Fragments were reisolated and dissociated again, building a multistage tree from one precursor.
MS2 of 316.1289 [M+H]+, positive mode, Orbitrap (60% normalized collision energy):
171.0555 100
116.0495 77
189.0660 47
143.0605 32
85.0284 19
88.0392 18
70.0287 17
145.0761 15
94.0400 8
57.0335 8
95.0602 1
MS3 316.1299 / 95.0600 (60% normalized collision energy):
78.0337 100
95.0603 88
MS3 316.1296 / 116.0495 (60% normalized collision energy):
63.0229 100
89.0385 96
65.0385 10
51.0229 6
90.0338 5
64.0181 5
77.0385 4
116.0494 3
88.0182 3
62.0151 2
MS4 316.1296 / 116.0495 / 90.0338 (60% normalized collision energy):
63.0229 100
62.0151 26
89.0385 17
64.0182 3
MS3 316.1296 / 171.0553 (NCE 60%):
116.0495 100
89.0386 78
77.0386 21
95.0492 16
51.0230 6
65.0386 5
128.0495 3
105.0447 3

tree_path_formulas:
C16H18N3O4+, minus C6H11NO3 gives C10H7N2O+
Based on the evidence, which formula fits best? C16H17N3O4. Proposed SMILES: O=C(O)CC1CN(C(=O)c2cncn2-c2ccccc2)CCO1. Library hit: 2-[4-(1-phenyl-1H-imidazole-5-carbonyl)morpholin-2-yl]acetic acid.
